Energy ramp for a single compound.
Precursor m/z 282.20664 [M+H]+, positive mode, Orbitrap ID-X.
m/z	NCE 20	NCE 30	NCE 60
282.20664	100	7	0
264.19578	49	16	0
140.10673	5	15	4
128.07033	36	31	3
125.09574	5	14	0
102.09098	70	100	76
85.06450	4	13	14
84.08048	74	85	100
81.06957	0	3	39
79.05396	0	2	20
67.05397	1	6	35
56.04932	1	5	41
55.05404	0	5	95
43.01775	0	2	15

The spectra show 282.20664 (C16H28NO3+) as the strongest signal at low energy, with 84.08048 (C5H10N+) taking its place at high energy.
{"fragments": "264.19578 C16H26NO2+, 140.10673 C8H14NO+, 128.07033 C6H10NO2+, 125.09574 C8H13O+, 102.09098 C5H12NO+, 85.06450 C5H9O+, 84.08048 C5H10N+, 81.06957 C6H9+", "formula": "C16H27NO3", "smiles": "CC=CCCCCC(=O)C(C)C(=O)N1CCCC1CO"}
